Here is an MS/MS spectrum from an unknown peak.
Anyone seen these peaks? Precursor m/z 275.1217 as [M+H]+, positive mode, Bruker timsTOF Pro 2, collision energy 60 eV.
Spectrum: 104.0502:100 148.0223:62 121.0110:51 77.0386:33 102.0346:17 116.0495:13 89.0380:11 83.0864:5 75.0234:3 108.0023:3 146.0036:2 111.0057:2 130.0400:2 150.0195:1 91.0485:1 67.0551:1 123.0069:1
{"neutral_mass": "274.1140", "precursor_ion": "C15H19N2OS+", "fragments": "148.0223 C8H6NS+; 121.0110 C7H5S+; 104.0502 C7H6N+; 102.0346 C7H4N+; 77.0386 C6H5+", "diagnostic_ions": "77.0386 = phenyl", "formula": "C15H18N2OS", "rdbe": "8", "groups": "amide; nitrile; thioether; benzene ring", "smiles": "N#Cc1cccc(SCC(=O)NC2CCCCC2)c1"}
